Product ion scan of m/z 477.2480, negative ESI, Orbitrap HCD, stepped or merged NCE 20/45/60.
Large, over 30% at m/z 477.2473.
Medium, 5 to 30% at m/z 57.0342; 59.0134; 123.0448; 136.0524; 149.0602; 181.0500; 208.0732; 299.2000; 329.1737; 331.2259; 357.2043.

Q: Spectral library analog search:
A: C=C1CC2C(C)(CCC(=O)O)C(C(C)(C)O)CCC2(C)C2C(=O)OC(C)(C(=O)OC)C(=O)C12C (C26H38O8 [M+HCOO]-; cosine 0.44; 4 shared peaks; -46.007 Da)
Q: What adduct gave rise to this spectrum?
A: [M-H]-
Q: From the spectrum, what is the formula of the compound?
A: C26H38O8
Q: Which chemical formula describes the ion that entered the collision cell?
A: C26H37O8-
Q: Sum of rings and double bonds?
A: 8
Q: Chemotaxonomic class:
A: Fatty Acyls / Eicosanoids
Q: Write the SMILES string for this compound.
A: C=C1CC2C(C)(CCC(=O)O)C(C(C)(C)O)CCC2(C)C2(C(=O)OC)C(=O)C(C)(O)C(=O)C12C
